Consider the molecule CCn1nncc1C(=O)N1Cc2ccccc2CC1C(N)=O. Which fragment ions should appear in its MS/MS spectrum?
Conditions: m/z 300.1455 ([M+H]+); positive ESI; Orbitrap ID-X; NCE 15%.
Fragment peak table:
300.1456 (100), 255.1242 (23), 199.1230 (6), 227.0926 (3)
